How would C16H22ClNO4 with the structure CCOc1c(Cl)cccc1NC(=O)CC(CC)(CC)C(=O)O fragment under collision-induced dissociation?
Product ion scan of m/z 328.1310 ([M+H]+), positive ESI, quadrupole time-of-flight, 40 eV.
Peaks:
major, 30-100% | 83.0861 [C6H11+] / 142.0060 [C6H5ClNO+] / 143.0134 [C9H3O2+] / 144.0216 [C6H7ClNO+] / 170.0010 [C7H5ClNO2+]
moderate, 5-30% | 69.0701 [C5H9+] / 108.0448 [C6H6NO+] / 109.0524 [C6H7NO+] / 126.9948 [C6H4ClO+] / 137.0829 / 172.0532 [C8H11ClNO+] / 236.0832 [C13H15ClNO+]
